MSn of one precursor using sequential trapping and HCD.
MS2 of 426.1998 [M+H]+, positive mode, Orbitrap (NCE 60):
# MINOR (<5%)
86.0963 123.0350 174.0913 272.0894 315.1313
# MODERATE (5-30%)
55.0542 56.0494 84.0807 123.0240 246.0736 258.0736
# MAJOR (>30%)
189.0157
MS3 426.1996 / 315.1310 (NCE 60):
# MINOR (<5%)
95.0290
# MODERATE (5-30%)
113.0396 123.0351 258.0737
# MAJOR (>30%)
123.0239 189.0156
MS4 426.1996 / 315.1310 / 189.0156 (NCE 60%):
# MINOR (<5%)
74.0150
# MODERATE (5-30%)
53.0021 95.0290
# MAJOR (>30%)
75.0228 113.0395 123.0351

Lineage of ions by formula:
C21H27F3N3O3+, minus C6H9NO gives C15H18F3N2O2+, minus C7H14N2 gives C8H4F3O2+
{"formula": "C21H26F3N3O3", "name": "1-(CYCLOPROPYLMETHYL)-3-{4-[2-(TRIFLUOROMETHOXY)BENZOYL]-1,4-DIAZEPAN-1-YL}PYRROLIDIN-2-ONE", "smiles": "O=C(c1ccccc1OC(F)(F)F)N1CCCN(C2CCN(CC3CC3)C2=O)CC1"}
